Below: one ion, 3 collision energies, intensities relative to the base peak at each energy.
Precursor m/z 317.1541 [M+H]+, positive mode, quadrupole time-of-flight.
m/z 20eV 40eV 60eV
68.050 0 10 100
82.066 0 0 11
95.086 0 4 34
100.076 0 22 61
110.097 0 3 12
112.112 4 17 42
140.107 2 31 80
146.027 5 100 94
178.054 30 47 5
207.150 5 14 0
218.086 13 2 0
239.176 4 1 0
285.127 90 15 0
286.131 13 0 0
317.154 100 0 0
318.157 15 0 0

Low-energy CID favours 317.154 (C14H25N2O4S+), whereas high-energy CID favours 68.050 (C4H6N+).
{"fragments": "285.127 C13H21N2O3S+; 207.150 C12H19N2O+; 178.054 C6H12NO3S+; 146.027 C5H8NO2S+; 140.107 C8H14NO+; 112.112 C7H14N+; 110.097 C7H12N+; 100.076 C5H10NO+", "formula": "C14H24N2O4S", "smiles": "COC1CC(C(=O)N2CC3CCCC3C2)N(S(C)(=O)=O)C1", "name": "(2R,4S)-1-methanesulfonyl-4-methoxy-2-{octahydrocyclopenta[c]pyrrole-2-carbonyl}pyrrolidine"}
